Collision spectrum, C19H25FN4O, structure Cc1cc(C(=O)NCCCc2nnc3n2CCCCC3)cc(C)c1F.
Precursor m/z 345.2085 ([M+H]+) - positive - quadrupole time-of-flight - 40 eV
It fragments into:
MAJOR [> 30 %]:
151.056 [C9H8FO+]; 178.134
MODERATE [5–30 %]:
122.072 [C6H8N3+]; 123.063; 345.210 [C19H26FN4O+]
MINOR [≤ 5 %]:
103.055 [C8H7+]; 136.087 [C7H10N3+]
Collision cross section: 191.5
